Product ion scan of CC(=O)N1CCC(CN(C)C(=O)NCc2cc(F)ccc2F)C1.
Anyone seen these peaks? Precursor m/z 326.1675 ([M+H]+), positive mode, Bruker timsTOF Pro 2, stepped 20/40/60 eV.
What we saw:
157.1349:100(C8H17N2O+) 141.1033:39(C7H13N2O+) 82.0657:30(C5H8N+) 326.1684:23(C16H22F2N3O2+) 84.0815:14(C5H10N+) 115.1237:11(C6H15N2+) 127.0366:9(C7H5F2+) 284.1576:4(C14H20F2N3O+) 126.0923:3(C7H12NO+)
CCS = 172.4
